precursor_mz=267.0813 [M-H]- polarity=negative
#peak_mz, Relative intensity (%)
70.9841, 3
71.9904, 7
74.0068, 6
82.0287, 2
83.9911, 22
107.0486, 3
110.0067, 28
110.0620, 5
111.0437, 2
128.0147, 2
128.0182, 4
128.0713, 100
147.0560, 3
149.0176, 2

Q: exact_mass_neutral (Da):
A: 268.0882
Q: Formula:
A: C12H16N2O3S
Q: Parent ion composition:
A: C12H15N2O3S-
Q: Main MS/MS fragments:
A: 128.0713 C6H10NO2-, 110.0620 C6H8NO-, 110.0067 C5H4NS-, 83.9911 C3H2NS-
Q: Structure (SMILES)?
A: O=C(CCc1nccs1)NC1CCC(C(=O)O)C1
Q: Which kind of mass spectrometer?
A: Bruker timsTOF Pro 2
Q: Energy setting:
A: 60 eV
Q: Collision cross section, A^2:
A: 164.9
